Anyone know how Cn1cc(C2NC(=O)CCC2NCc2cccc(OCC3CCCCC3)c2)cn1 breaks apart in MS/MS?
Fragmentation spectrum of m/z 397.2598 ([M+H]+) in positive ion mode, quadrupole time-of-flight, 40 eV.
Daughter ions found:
95.086 999 C7H11+
107.049 881 C7H7O+
203.143 491 C14H19O+
202.087 201 C12H12NO2+
79.054 195 C6H7+
177.090 192
93.070 185 C7H9+
121.065 171 C8H9O+
109.065 143 C7H9O+
225.102 139 C14H13N2O+
91.054 138 C7H7+
150.102 120 C8H12N3+
194.116 115
77.038 106 C6H5+
201.102 103 C12H13N2O+
185.133 84 C14H17+
Collision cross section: 209.5
